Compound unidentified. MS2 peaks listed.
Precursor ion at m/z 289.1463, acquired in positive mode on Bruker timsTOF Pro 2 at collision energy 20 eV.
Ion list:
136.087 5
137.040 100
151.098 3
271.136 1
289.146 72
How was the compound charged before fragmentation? [M+H]+
Determine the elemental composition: C15H17FN4O
Assigned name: 1-(2-fluoro-4-methylbenzoyl)-2-(4H-1,2,4-triazol-3-yl)piperidine
Inferred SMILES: Cc1ccc(C(=O)N2CCCCC2c2nnc[nH]2)c(F)c1
